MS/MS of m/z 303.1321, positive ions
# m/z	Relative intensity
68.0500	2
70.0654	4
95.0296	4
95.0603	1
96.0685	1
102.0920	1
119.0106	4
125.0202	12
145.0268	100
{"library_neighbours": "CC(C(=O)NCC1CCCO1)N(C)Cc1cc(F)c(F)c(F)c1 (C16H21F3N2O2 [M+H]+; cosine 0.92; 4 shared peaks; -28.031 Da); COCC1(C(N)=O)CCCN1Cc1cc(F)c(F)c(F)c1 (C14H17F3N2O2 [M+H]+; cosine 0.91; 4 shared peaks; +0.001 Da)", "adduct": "[M+H]+", "formula": "C14H17F3N2O2", "fragments": "145.0268 C7H4F3+, 125.0202 C7H3F2+, 95.0296 C6H4F+, 70.0654 C4H8N+", "smiles": "C(c1cc(F)c(F)cc1F)N1CCN(CCOC)C(=O)C1", "name": "1-(2-methoxyethyl)-4-[(2,4,5-trifluorophenyl)methyl]piperazin-2-one", "instrument": "Bruker timsTOF Pro 2", "collision_energy": "60 eV", "ccs": "165.3"}
